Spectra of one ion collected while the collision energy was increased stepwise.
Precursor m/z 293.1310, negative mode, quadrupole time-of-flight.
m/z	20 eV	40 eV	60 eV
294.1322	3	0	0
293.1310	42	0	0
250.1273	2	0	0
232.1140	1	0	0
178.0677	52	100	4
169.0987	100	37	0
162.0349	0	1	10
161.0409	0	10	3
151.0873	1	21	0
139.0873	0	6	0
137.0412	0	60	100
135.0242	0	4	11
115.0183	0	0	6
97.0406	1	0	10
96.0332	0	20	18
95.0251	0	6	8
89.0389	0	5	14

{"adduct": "[M-H]-", "fragments": "178.0677 C10H9FNO-; 161.0409 C10H6FO-; 137.0412 C8H6FO-; 97.0406 C4H5N2O-; 96.0332 C4H4N2O-; 89.0389 C7H5-", "formula": "C15H19FN2O3", "smiles": "CCC(CO)NC(=O)NC(C)c1cc2cccc(F)c2o1", "name": "1-[1-(7-fluoro-1-benzofuran-2-yl)ethyl]-3-[(2R)-1-hydroxybutan-2-yl]urea"}
